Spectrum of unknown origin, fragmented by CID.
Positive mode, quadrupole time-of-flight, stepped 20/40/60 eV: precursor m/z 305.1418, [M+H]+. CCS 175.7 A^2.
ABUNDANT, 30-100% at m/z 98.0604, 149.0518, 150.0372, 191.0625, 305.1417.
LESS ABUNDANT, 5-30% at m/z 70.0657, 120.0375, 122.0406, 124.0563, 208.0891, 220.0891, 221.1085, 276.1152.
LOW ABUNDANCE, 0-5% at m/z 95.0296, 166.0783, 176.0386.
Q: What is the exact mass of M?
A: 304.1336
Q: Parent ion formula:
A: C15H18FN4O2+
Q: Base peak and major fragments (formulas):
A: 191.0625 C10H8FN2O+, 150.0372 C8H5FNO+, 98.0604 C5H8NO+
Q: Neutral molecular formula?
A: C15H17FN4O2
Q: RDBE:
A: 9
Q: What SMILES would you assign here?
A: Cc1nc(C(NC(=O)C2CCNC2)c2ccccc2F)no1
